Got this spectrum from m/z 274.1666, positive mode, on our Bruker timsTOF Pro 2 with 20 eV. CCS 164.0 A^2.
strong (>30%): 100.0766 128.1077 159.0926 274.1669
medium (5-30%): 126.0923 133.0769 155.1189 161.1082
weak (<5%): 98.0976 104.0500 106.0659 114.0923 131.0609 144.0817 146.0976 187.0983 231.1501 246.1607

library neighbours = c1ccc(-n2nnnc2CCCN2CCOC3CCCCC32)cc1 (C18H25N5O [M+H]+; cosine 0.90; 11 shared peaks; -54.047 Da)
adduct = [M+H]+
formula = C14H19N5O
precursor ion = C14H20N5O+
fragments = 128.1077 C7H14NO+; 126.0923 C7H12NO+; 100.0766 C5H10NO+
diagnostic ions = 100.0766 = methylene-morpholinium
smiles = c1ccc(-n2nnnc2CCCN2CCOCC2)cc1
name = 4-[3-(1-phenyl-1H-1,2,3,4-tetrazol-5-yl)propyl]morpholine
